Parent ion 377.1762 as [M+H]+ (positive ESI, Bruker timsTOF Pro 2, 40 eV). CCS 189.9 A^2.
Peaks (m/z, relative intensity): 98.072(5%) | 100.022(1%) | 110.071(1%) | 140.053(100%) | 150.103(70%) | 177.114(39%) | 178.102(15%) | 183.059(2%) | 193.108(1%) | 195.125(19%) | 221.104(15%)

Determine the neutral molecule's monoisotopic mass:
376.1681
State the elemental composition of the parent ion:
C17H25N6O2S+
Fragmentation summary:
221.104 C10H13N4O2+, 195.125 C9H15N4O+, 177.114 C9H13N4+, 150.103 C8H12N3+, 140.053 C7H10NS+
What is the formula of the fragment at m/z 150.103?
C8H12N3+
From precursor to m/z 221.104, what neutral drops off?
C7H12N2S
Molecular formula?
C17H24N6O2S
How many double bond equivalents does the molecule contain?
9
Notes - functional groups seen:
lactam, urea, pyrazole, thiazole
Can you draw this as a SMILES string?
Cc1csc(C(C)(C)NC(=O)NC2CCCN(c3ccn(C)n3)C2=O)n1
